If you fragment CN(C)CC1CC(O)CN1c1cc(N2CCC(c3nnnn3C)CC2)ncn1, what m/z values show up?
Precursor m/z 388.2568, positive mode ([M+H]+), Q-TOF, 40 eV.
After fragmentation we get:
strong (>30%): 259.156 [C14H19N4O+] 286.167 [C15H20N5O+] 315.193
medium (5-30%): 205.109 [C10H13N4O+] 218.117 [C9H12N7+] 261.168 331.224 343.199 [C16H23N8O+]
Collision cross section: 192.2
